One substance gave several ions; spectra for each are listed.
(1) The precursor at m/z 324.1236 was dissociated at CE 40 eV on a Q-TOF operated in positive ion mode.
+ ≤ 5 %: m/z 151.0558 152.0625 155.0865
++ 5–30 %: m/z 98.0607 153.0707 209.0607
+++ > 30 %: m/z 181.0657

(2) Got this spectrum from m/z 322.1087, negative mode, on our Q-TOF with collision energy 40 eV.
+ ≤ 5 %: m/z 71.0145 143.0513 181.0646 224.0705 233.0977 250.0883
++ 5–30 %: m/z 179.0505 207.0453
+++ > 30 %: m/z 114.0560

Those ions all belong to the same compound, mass 323.1163 from 324.1236 as [M+H]+, 323.1160 from 322.1087 as [M-H]-.
Proposed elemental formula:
C19H17NO4
Propose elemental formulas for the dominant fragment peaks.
from the [M+H]+ precursor, 209.0607 C14H9O2+, 181.0657 C13H9O+, 153.0707 C12H9+, 152.0625 C12H8+, 98.0607 C5H8NO+
Assigned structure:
O=C(Cc1cc2c(ccc3ccccc32)o1)NC1CC(C(=O)O)C1
Can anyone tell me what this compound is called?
(1s,3s)-3-(2-{naphtho[2,1-b]furan-2-yl}acetamido)cyclobutane-1-carboxylic acid
